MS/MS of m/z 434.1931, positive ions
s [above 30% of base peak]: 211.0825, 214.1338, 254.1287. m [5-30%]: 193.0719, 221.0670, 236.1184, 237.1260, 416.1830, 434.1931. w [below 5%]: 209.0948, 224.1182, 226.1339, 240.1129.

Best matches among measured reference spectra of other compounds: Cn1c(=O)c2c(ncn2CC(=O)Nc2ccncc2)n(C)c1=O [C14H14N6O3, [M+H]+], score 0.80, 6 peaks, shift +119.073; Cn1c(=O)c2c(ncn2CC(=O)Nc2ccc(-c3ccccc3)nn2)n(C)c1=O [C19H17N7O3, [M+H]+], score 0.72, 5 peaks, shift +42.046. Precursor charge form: [M+H]+. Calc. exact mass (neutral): 433.1862. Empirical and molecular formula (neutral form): C22H23N7O3. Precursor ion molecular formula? C22H24N7O3+. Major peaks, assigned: 254.1287 C15H16N3O+, 214.1338 C13H16N3+, 193.0719 C8H9N4O2+. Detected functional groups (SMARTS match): amide, benzene ring, imidazole, pyrimidine. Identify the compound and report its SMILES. Cn1c(=O)c2c(ncn2CC(=O)Nc2ccccc2-c2cn3c(n2)CCCC3)n(C)c1=O. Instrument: Orbitrap ID-X. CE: NCE 45%.
